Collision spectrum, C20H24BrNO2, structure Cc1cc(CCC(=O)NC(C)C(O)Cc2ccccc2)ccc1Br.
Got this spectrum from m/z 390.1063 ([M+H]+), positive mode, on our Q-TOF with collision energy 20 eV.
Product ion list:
m/z  intensité
91.054  4
131.086  51
148.113  100
166.123  30
196.996  2
242.018  3
268.034  3
372.096  61
390.107  24
CCS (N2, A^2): 182.3
